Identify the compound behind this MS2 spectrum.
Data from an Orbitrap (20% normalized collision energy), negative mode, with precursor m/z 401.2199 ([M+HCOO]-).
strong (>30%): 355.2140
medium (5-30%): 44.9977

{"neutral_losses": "CH2O2 (formic acid from the adduct) to 355.2140", "formula": "C20H28N4O2", "smiles": "O=C(NCCc1c[nH]c2ccccc12)N1CCCC1CN1CCOCC1"}
